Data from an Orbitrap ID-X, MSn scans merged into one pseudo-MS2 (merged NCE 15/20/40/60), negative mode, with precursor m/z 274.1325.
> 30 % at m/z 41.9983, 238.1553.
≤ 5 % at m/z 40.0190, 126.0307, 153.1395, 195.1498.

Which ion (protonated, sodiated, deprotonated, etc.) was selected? [M+Cl]-
Possible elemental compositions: C12H21N3O2 (-1.2 ppm), C7H22ClN7 (+2.4 ppm)
Which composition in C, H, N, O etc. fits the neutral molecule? C12H21N3O2
Diagnostic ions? 41.9983 = cyanate
Chemical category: Organoheterocyclic compounds > Diazines > Pyrimidines and pyrimidine derivatives
Which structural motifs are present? pyrimidine; long alkyl chain
Deduced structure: CCCCCCCCNc1cc(=O)[nH]c(=O)[nH]1
